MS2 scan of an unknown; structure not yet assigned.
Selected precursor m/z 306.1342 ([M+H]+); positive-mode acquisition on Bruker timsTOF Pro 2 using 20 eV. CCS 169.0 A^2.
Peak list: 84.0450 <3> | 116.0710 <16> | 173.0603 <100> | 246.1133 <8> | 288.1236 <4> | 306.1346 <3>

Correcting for [M+H]+, the parent compound comes out at 306.1342 - 1.0073 = 305.1269 Da.
10 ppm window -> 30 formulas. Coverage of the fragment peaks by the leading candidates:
C16H19NO5 +2.0 ppm, 100%
C10H20N5O4P +5.4 ppm, 100%
C14H16FN5O2 -6.2 ppm, 91%
C9H16FN7O4 +7.0 ppm, 97%
Rather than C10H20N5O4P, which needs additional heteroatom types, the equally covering C16H19NO5 is selected (+2.0 ppm, RDBE 8).
The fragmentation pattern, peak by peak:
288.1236 C16H18NO4+, loss of water (H2O)
246.1133 C14H16NO3+, loss of C2H4O2
173.0603 C11H9O2+, loss of C5H11NO3
116.0710 C5H10NO2+, loss of C11H10O3
84.0450 C4H6NO+, loss of C12H14O4
Annotation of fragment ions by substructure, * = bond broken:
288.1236 *CC(C)(NC(=O)c1coc2ccc(CC)cc12)C(=O)OC
246.1133 *C(C)(CO)NC(=O)c1coc2ccc(CC)cc12
173.0603 *C(=O)c1coc2ccc(CC)cc12
116.0710 *CC(C)(N*)C(=O)OC
In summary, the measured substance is CCc1ccc2occ(C(=O)NC(C)(CO)C(=O)OC)c2c1, of composition C16H19NO5.
